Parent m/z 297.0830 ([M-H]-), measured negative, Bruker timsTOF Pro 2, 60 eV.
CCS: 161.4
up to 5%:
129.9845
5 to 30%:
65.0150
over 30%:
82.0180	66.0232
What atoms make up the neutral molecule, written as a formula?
C12H15FN4O2S
Major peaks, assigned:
65.0150 C3HN2-
Proposed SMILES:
CCCNc1cccc(F)c1NS(=O)(=O)c1c[nH]cn1
